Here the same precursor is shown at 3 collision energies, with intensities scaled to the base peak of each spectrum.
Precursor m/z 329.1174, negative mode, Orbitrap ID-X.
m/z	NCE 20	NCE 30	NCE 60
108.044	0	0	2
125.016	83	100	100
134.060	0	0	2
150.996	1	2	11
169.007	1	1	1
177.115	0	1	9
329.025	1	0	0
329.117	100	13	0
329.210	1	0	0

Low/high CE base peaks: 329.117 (C17H18ClN4O-) / 125.016 (C7H6Cl-).
{"adduct": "[M-H]-", "fragments": "150.996 C8H4ClO-, 125.016 C7H6Cl-", "formula": "C17H19ClN4O", "smiles": "C(C(=O)Nc1cnc(N2CCCCC2)nc1)c1ccc(Cl)cc1", "name": "2-(4-CHLOROPHENYL)-N-[2-(PIPERIDIN-1-YL)PYRIMIDIN-5-YL]ACETAMIDE"}
